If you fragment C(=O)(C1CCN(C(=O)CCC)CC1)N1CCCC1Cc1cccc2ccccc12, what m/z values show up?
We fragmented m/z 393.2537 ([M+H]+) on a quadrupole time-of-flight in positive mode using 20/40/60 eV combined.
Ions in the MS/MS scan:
Peak m/z | int
:--- | :---
70.066 | 24
84.081 | 93
112.076 | 418
141.071 | 82
182.119 | 31
195.118 | 23
212.144 | 270
323.213 | 84
375.245 | 25
393.256 | 1000
